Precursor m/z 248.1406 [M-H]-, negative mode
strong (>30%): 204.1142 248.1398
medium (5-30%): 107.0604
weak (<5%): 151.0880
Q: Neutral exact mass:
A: 249.1477
Q: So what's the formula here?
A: C13H19N3O2
Q: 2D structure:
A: CC1Cc2c(C(=O)NCC3CC3)n[nH]c2C(C)O1
Q: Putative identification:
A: rac-(5R,7S)-N-(cyclopropylmethyl)-5,7-dimethyl-1H,4H,5H,7H-pyrano[3,4-c]pyrazole-3-carboxamide
Q: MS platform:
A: Bruker timsTOF Pro 2
Q: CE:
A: 20 eV
Q: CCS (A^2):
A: 175.5
